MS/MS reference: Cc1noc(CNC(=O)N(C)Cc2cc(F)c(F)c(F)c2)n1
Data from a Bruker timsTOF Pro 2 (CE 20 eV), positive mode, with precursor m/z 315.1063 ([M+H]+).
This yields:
145.027 100 C7H4F3+
140.046 15 C5H6N3O2+
176.069 7 C8H9F3N+
315.105 3 C13H14F3N4O2+
174.053 3 C8H7F3N+
Ion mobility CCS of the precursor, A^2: 168.2
